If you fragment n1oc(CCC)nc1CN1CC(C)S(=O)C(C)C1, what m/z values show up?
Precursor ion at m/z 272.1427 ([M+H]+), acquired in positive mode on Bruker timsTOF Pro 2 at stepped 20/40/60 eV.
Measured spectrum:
above 30% of base peak | 160.0796 [C7H14NOS+],70.0658 [C4H8N+]
5-30% | 91.0219 [C3H7OS+],102.0378 [C4H8NS+],73.0114 [C3H5S+],272.1435 [C12H22N3O2S+]
below 5% | 98.0970 [C6H12N+],84.0818 [C5H10N+],148.0796 [C6H14NOS+],112.0873 [C5H10N3+],182.1293 [C9H16N3O+]
CCS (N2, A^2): 161.0
